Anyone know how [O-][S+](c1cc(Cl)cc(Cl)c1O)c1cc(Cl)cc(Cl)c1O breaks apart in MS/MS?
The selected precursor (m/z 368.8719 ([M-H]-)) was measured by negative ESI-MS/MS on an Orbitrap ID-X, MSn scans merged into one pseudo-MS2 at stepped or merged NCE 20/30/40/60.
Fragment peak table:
79.972[35], 89.003[46], 107.967[21], 124.980[127], 160.956[935], 172.947[76], 175.944[238], 207.915[1000], 368.871[151].
